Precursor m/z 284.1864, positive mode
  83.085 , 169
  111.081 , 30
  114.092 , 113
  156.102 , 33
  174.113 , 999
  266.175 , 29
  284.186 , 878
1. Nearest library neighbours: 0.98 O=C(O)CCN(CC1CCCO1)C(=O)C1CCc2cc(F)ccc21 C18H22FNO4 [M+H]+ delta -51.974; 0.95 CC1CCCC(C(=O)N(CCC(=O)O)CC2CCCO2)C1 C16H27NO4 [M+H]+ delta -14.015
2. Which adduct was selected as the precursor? [M+H]+
3. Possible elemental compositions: C8H25N7O2S (+0.3 ppm), C15H25NO4 (+2.7 ppm), C13H22FN5O (-6.1 ppm), C16H26FNS (+7.5 ppm); 11 CHNOPSFCl formulas within 10 ppm
4. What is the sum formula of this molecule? C15H25NO4
5. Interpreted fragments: 174.113 C8H16NO3+, 156.102 C8H14NO2+, 114.092 C6H12NO+, 111.081 C7H11O+, 83.085 C6H11+
6. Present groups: carboxylic acid, amide
7. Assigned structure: O=C(O)CCN(CC1CCCO1)C(=O)C1CCCCC1
8. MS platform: Bruker timsTOF Pro 2
9. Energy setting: 20 eV
10. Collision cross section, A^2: 166.8
